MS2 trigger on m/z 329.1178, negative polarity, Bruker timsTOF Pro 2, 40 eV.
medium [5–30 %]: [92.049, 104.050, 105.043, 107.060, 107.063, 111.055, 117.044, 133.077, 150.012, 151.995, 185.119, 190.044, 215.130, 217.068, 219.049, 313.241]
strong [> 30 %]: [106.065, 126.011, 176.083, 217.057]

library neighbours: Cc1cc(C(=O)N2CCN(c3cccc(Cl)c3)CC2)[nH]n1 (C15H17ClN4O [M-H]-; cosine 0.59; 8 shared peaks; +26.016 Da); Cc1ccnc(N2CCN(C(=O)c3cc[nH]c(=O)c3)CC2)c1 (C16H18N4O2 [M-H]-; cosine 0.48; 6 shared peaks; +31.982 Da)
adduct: [M-H]-
formula: C17H19ClN4O
groups: amide, aniline nitrogen, benzene ring, piperazine, pyrazole, aryl chloride
smiles: O=C(c1n[nH]c2c1CCC2)N1CCN(c2ccc(Cl)cc2)CC1
name: 1-(4-chlorophenyl)-4-{1H,4H,5H,6H-cyclopenta[c]pyrazole-3-carbonyl}piperazine
